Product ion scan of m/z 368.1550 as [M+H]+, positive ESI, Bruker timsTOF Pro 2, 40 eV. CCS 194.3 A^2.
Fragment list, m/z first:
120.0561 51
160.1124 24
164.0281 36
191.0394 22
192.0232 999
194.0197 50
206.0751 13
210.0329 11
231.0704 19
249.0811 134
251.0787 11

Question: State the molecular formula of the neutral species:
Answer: C19H21N5OS
Question: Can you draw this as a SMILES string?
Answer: s1cc(C(=O)NCC(C)N2CCc3ccccc32)nc1-c1cnn(C)c1
Question: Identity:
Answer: N-[2-(2,3-dihydro-1H-indol-1-yl)propyl]-2-(1-methyl-1H-pyrazol-4-yl)-1,3-thiazole-4-carboxamide
